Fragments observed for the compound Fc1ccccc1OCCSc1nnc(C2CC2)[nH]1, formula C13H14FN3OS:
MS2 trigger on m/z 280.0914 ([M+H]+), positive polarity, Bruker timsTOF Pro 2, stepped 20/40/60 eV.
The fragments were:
91.055	19	C7H7+
109.046	20	C7H6F+
140.028	15
141.036	23
142.044	25	C5H8N3S+
168.060	91
280.092	100	C13H15FN3OS+
